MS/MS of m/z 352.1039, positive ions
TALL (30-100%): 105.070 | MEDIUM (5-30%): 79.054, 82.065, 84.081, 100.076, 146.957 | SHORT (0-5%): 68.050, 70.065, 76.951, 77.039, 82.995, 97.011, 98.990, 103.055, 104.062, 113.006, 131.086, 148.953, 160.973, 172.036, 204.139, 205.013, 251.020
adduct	[M+H]+
formula	C17H21NO3S2
groups	sulfonamide; benzene ring; piperidine; thiophene
smiles	Cc1ccccc1COC1CCN(S(=O)(=O)c2ccsc2)CC1
instrument	Bruker timsTOF Pro 2
collision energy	40 eV
ccs	176.6
